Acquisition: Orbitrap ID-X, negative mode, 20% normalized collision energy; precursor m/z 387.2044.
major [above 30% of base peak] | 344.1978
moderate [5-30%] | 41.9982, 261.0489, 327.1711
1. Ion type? [M-H]-
2. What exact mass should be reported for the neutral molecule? 388.2111
3. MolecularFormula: C20H28N4O4
4. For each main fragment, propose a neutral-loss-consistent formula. 344.1978 C19H26N3O3-, 327.1711 C19H23N2O3-, 41.9982 CNO-
5. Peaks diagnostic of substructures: 41.9982 = cyanate
6. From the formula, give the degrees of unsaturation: 9
7. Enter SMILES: C1CCC2(NC(=O)CCNC(N)=O)CCN(C(=O)c3ccc(C)cc3OC)C12
